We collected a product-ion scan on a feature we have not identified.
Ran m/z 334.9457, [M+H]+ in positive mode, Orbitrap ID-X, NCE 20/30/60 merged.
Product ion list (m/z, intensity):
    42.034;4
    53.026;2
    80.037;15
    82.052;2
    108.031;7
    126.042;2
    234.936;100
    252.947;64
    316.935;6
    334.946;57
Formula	C8H7IN4OS
Smiles	Cn1cc(I)c(C(=O)Nc2nccs2)n1
